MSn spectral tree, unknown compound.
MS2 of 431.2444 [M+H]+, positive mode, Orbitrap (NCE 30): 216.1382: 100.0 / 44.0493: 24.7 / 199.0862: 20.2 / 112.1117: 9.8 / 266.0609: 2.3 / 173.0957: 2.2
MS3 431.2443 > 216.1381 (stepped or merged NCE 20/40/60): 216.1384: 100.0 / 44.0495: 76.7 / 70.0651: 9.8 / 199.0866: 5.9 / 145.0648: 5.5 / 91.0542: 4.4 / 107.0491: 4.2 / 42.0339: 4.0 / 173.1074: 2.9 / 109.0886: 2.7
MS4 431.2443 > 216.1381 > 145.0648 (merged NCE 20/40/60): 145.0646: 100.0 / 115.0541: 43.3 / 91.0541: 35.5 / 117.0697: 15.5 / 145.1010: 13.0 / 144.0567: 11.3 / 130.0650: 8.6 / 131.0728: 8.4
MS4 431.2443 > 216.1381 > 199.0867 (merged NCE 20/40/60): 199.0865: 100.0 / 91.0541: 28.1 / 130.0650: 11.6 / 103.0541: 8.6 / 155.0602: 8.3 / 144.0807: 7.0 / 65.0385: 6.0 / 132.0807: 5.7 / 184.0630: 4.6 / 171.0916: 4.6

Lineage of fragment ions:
C26H31N4O2+ -(C12H13N3O)-> C14H18NO+ -(C4H9N)-> C10H9O+
formula	C26H30N4O2
smiles	c1(C(=O)NC2CC3(CCN(C)CC3)Oc3ccccc32)cnn(-c2ccccc2C)c1C
